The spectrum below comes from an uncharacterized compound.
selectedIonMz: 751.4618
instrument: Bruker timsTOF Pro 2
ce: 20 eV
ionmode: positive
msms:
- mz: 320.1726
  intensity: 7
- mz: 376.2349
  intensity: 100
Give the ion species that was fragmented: [2M+H]+. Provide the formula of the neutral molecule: C19H29N5O3. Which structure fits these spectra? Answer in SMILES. COC1CC(c2nnc(C)o2)N(C(=O)c2cc(C(C)C)n(C(C)(C)C)n2)C1.
